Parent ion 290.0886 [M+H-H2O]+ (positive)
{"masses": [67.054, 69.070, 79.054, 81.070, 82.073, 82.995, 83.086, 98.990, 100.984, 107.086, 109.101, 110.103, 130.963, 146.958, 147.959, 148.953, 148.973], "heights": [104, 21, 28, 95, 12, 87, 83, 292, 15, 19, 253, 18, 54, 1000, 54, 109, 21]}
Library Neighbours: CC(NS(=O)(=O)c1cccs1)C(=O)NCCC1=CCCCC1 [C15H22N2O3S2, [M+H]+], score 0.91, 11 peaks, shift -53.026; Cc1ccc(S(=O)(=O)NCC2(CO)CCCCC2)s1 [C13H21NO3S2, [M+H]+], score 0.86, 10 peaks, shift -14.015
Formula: C12H21NO4S2
Rdbe: 3
Smiles: CC(C)(C)C(O)CC(CO)NS(=O)(=O)c1cccs1
Instrument: Bruker timsTOF Pro 2
Collision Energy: 40 eV
Ccs: 153.4
